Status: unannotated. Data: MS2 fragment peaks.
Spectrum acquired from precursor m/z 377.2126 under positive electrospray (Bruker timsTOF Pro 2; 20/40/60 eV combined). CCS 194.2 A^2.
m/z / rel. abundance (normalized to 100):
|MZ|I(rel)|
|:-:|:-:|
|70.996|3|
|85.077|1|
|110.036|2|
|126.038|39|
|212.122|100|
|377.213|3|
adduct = [M+H]+
formula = C18H28N6OS
groups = tertiary amine; urea; piperazine; pyrazole; thiazole
name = N-(1-tert-butyl-1H-pyrazol-4-yl)-4-[(2-ethyl-1,3-thiazol-4-yl)methyl]piperazine-1-carboxamide
smiles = CCc1nc(CN2CCN(C(=O)Nc3cnn(C(C)(C)C)c3)CC2)cs1
